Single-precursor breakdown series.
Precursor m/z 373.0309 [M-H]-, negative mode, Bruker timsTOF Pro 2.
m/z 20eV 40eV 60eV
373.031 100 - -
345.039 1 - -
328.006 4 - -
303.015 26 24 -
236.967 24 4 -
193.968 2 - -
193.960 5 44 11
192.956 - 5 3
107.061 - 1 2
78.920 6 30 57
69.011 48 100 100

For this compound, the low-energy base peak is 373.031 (C16H14BrN4O2-) and the high-energy base peak is 69.011 (C2HN2O-).
{"formula": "C16H15BrN4O2", "name": "3-bromo-2-[2-(1,2,4-oxadiazol-3-yl)piperidine-1-carbonyl]-1H-indole", "smiles": "c1ccc2[nH]c(C(=O)N3CCCCC3c3ncon3)c(Br)c2c1"}
